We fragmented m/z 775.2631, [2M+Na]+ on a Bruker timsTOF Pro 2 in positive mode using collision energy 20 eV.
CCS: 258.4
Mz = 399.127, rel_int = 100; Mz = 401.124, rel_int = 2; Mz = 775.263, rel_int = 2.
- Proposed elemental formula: C18H21FN4O2S
